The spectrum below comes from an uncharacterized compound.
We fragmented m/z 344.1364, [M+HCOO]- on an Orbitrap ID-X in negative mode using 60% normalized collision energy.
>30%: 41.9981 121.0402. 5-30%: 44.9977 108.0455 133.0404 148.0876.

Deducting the [M+HCOO]- adduct from the precursor gives 344.1364 - 44.9982 = 299.1382 Da.
Considering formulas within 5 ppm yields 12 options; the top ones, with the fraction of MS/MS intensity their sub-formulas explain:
C15H17N5O2 -0.1 ppm, 100%
C15H25NOS2 +1.5 ppm, 65%
C10H18ClN9 +2.8 ppm, 100%
C12H18FN5O3 -3.9 ppm, 100%
C14H21NO6 +4.4 ppm, 65%
NOTE: C15H17N5O2 and C10H18ClN9 tie on coverage -> reporting C15H17N5O2 (-0.1 ppm, RDBE 10)
Reading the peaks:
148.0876 C8H10N3-, loss of C8H8N2O4
133.0404 C7H5N2O-, loss of C9H13N3O3
121.0402 C6H5N2O-, loss of C10H13N3O3
108.0455 C6H6NO-, loss of C10H12N4O3
41.9981 CNO-, loss of C15H18N4O3; cyanate
The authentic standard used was 5-[3-(1H-imidazol-2-yl)piperidine-1-carbonyl]pyridine-2-carboxamide, C15H17N5O2, SMILES NC(=O)c1ccc(C(=O)N2CCCC(c3ncc[nH]3)C2)cn1.
Stereoisomers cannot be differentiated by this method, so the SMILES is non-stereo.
